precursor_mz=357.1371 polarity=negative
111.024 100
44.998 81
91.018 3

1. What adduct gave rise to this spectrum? [M+HCOO]-
2. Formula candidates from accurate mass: C17H17FN4O (+0.8 ppm), C10H25N4O3PS (+1.3 ppm), C19H21ClN2 (-1.4 ppm); 16 CHNOPSFCl formulas within 5 ppm
3. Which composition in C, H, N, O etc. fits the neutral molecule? C17H17FN4O
4. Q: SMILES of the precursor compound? Fc1ccc(OCCNc2nccn3nc(C4CC4)cc23)cc1
5. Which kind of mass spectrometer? Orbitrap ID-X
6. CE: NCE 60%
